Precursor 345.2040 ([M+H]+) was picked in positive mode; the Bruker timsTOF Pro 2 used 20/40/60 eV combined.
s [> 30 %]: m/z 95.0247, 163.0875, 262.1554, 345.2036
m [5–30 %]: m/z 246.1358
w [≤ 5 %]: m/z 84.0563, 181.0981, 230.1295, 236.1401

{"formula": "C17H24N6O2", "smiles": "COC1CC(c2nncn2C)N(C(=O)c2ccn(C3CCCC3)n2)C1"}
